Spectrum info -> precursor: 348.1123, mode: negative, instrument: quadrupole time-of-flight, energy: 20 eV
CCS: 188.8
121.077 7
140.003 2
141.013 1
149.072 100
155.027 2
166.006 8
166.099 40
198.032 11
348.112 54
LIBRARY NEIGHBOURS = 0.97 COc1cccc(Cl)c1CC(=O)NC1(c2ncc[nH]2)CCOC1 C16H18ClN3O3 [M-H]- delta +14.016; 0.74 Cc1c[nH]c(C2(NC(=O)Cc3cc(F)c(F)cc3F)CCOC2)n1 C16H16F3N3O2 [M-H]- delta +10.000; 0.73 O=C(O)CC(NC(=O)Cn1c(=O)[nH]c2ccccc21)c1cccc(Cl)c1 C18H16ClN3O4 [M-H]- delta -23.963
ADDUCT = [M-H]-
CANDIDATE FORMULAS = C14H23NO7S (+0.2 ppm), C17H20ClN3O3 (+0.7 ppm), C10H16F5N5O3 (+6.4 ppm); 80 CHNOPSFCl formulas within 10 ppm
FORMULA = C17H20ClN3O3
FRAGMENTS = 166.099 C8H12N3O-; 166.006 C8H5ClNO-; 149.072 C8H9N2O-; 121.077 C7H9N2-
NAME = 2-(2-chloro-6-methoxyphenyl)-N-[3-(4-methyl-1H-imidazol-2-yl)oxolan-3-yl]acetamide
SMILES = O=C(Cc1c(Cl)cccc1OC)NC1(c2nc(C)c[nH]2)CCOC1
